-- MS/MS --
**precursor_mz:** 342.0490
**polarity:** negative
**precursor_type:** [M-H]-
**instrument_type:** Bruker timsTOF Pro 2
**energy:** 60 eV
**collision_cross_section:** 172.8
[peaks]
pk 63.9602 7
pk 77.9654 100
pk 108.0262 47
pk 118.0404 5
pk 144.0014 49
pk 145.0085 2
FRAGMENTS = 77.9654 NO2S-
FORMULA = C14H15ClFN3O2S
RDBE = 8
GROUPS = sulfonamide, benzene ring, pyrazole, aryl fluoride, aryl chloride
SMILES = O=S(=O)(NCc1cnn2c1CCCC2)c1cc(F)ccc1Cl
